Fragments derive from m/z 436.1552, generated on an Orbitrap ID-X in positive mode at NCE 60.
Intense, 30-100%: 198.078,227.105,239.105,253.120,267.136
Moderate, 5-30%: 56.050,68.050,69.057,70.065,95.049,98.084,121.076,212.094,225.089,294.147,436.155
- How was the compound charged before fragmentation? [M+H]+
- Exact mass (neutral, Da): 435.1477
- Empirical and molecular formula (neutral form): C21H21N7O2S
- m/z 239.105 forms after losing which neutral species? C9H11NO2S
- What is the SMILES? O=S(=O)(c1ccccc1)N1CCCN(c2ccc3nnc(-c4cccnc4)n3n2)CC1
